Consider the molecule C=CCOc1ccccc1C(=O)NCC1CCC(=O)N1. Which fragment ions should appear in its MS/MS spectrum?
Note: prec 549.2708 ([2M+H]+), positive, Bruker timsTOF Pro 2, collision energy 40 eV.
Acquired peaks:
161.0602 100
275.1398 25
155.1183 9
141.0661 8
133.0652 5
257.1286 5
133.0289 5
121.0285 4
Ion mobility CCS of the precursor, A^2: 229.2
